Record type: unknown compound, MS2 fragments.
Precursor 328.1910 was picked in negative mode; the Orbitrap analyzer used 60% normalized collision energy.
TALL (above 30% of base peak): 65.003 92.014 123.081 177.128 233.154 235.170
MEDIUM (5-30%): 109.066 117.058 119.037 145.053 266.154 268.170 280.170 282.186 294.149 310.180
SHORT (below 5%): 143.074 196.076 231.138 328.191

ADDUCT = [M-H]-
FORMULA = C20H27NO3
SMILES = CC12CCC3C(CCC45OC4C(O)=C(C#N)CC35C)C1CCC2O
NAME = Trilostane
